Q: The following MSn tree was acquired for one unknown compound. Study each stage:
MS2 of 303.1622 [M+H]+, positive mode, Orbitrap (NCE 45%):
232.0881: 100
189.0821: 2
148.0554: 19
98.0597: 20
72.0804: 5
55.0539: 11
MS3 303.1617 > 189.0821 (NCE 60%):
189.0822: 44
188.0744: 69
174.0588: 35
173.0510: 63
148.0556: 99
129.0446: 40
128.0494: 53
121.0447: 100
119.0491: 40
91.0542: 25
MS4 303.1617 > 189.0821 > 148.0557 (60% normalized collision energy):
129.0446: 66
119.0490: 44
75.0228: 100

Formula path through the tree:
C16H20FN4O+ -(C5H10N2O)-> C11H10FN2+ -(C2H3N)-> C9H7FN+
Q: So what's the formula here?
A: C16H19FN4O
Q: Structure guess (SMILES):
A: Cc1nccn1-c1ccc(F)cc1CNC(=O)N1CCCC1
